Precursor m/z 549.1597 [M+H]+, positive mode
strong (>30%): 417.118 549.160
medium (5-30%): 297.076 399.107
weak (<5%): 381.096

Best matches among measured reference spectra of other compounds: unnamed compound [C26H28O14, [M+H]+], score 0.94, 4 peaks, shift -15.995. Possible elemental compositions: C26H28O13 (-1.0 ppm), C15H21F5N10O7 (+1.7 ppm), C23H34ClF4O4PS (-2.9 ppm); 334 CHNOPSFCl formulas within 5 ppm. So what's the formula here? C26H28O13. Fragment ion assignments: 417.118 C21H21O9+; 399.107 C21H19O8+; 381.096 C21H17O7+; 297.076 C17H13O5+. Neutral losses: C5H8O4 (an anhydropentose) to 417.118. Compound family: Isoflavonoids. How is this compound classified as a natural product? Shikimates and Phenylpropanoids / Isoflavonoids / Isoflavones. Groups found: phenol, alcohol, glycoside, benzene ring. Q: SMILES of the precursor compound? O=c1c(-c2ccc(O)cc2)coc2c(C3OC(COC4OCC(O)C(O)C4O)C(O)C(O)C3O)c(O)ccc12. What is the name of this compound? Puerarin 6''-O-xyloside. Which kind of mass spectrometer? Orbitrap ID-X. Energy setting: NCE 20.
